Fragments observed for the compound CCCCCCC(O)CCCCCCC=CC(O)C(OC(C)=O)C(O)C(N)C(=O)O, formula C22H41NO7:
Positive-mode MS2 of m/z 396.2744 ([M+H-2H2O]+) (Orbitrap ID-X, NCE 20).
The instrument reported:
- 336.2532 | 999
- 301.2162 | 640
- 146.0445 | 550
- 318.2429 | 534
- 60.0441 | 517
- 290.2477 | 495
- 102.0546 | 480
- 257.2261 | 451
- 319.2269 | 409
- 261.2208 | 400
- 124.0389 | 394
- 273.2214 | 381
- 378.2644 | 321
- 354.2638 | 284
- 308.2585 | 271
- 292.2631 | 269
- 396.2710 | 262
- 104.0340 | 236
- 255.2110 | 215
- 332.2580 | 212
